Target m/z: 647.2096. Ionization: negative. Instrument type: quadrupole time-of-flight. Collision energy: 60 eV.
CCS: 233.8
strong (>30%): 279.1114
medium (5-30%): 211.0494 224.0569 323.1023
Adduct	[2M-H]-
Formula	C16H15F3N2O2
Name	3-methyl-1-[7-(trifluoromethyl)quinolin-4-yl]pyrrolidine-3-carboxylic acid
Smiles	CC1(C(=O)O)CCN(c2ccnc3cc(C(F)(F)F)ccc23)C1
